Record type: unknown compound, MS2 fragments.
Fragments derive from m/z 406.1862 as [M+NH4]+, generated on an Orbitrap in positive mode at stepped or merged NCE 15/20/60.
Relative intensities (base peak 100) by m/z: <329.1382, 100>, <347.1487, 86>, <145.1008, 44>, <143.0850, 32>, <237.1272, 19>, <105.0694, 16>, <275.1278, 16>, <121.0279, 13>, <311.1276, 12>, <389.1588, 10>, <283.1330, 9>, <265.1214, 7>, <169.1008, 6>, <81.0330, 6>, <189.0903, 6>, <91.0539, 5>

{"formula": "C21H24O7", "name": "8-epidiosbulbin E acetate", "smiles": "CC(=O)OC1CC2C(=O)OC(c3ccoc3)CC2(C)C2CC3CC(C(=O)O3)C12", "reported_from": "Dioscorea bulbifera"}
